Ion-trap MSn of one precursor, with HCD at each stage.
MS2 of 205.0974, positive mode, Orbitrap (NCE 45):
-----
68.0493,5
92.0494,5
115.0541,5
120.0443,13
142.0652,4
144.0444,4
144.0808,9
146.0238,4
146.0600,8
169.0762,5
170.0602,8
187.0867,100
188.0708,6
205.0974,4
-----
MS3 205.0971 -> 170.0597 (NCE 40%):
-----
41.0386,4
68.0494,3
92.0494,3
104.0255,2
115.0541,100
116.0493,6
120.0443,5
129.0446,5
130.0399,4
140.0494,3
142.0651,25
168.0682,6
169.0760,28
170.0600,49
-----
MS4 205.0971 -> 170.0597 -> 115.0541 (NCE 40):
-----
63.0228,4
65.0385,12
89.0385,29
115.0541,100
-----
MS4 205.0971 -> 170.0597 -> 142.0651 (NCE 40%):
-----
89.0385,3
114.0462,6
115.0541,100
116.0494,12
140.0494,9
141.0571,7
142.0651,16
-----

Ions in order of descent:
C11H13N2O2+ -(H5NO)-> C11H8NO+ -(C2HNO)-> C9H7+
C11H13N2O2+ -(H5NO)-> C11H8NO+ -(CO)-> C10H8N+
Question: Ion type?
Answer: [M+H]+
Question: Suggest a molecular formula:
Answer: C11H12N2O2
Question: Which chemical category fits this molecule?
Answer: Diazanaphthalenes
Question: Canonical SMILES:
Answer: OCCCc1nc(O)c2ccccc2n1
Question: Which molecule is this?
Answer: Pegamine
